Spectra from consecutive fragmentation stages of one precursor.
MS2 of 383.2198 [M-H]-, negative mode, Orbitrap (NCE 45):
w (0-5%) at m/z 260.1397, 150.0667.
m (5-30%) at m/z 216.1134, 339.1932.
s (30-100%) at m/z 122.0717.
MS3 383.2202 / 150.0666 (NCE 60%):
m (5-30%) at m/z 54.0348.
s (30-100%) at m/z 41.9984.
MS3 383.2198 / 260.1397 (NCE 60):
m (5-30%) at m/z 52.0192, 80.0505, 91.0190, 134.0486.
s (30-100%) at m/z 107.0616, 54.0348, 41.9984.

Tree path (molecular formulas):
C20H27N6O2-, minus C13H19N3O gives C7H8N3O-
C20H27N6O2-, minus C6H9N3 gives C14H18N3O2-
What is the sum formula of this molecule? C20H28N6O2
Structure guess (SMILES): CC1Cc2c(C(=O)N3CCC(n4nnc5c4CCCC5)CC3)n[nH]c2C(C)O1
